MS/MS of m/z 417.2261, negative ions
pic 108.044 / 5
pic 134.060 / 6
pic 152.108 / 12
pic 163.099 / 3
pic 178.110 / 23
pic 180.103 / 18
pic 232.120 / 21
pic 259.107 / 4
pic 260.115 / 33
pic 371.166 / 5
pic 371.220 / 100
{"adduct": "[M+HCOO]-", "neutral_mass": "372.2274", "formula": "C19H28N6O2", "smiles": "O=C(Nc1cnc(N2CCNCC2)nc1)C1CC(=O)N(C2CCCCC2)C1", "name": "1-cyclohexyl-5-oxo-N-[2-(piperazin-1-yl)pyrimidin-5-yl]pyrrolidine-3-carboxamide", "instrument": "Orbitrap ID-X, MSn scans merged into one pseudo-MS2", "collision_energy": "NCE 15/20/40/60 merged"}
